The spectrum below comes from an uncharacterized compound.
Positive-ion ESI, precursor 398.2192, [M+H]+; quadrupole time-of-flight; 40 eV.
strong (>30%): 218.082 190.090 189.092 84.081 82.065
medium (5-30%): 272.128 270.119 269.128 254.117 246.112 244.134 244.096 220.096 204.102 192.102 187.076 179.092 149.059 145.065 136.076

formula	C21H27N5O3
smiles	Cc1c(C(=O)N2CCCC2c2cccc3c2OCCO3)nnn1C1CCNCC1
